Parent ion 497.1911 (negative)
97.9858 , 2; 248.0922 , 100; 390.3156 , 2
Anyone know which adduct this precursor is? [2M-H]-
Which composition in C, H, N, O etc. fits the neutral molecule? C13H15NO4
Note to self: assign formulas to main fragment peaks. 248.0922 C13H14NO4-
Degrees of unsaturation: 7
MS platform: Bruker timsTOF Pro 2
CE: 40 eV
